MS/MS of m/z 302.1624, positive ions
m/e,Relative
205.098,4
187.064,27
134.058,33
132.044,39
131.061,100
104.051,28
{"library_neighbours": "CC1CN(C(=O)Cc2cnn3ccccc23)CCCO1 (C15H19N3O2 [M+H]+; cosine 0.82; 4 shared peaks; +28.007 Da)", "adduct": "[M+H]+", "candidate_formulas": "C13H24N3O3P (-1.3 ppm), C7H21ClFN9O (+3.2 ppm), C15H19N5O2 (+4.1 ppm), C20H19N3 (-9.2 ppm); 22 CHNOPSFCl formulas within 10 ppm", "formula": "C15H19N5O2", "smiles": "CC1CCOCCN1C(=O)Cc1ccc(-n2cnnn2)cc1", "instrument": "Bruker timsTOF Pro 2", "collision_energy": "40 eV"}
